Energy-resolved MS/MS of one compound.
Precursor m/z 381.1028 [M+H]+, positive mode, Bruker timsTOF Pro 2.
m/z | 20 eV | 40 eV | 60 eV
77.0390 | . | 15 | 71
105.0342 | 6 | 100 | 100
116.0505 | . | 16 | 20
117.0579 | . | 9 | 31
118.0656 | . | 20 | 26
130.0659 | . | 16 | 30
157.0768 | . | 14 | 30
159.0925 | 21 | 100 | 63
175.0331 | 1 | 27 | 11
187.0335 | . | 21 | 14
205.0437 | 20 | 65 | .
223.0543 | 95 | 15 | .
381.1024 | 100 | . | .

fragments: 205.0437 C10H9N2OS+, 187.0335 C10H7N2S+, 175.0331 C9H7N2S+, 159.0925 C10H11N2+, 157.0768 C10H9N2+, 77.0390 C6H5+
formula: C19H16N4O3S
smiles: Cc1ccccc1-n1ccnc1S(=O)(=O)Cc1noc(-c2ccccc2)n1
